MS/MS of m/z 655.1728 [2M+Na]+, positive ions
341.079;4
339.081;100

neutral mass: 316.0915
formula: C13H20N2O3S2
instrument: Bruker timsTOF Pro 2
collision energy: 20 eV
ccs: 233.0
